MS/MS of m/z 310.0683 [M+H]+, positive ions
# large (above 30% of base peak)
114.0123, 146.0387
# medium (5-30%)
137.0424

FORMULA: C13H15N3O2S2
PRECURSOR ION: C13H16N3O2S2+
SMILES: COCc1nnc(NC(=O)CSc2ccc(C)cc2)s1
INSTRUMENT: Orbitrap ID-X
COLLISION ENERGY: NCE 30%
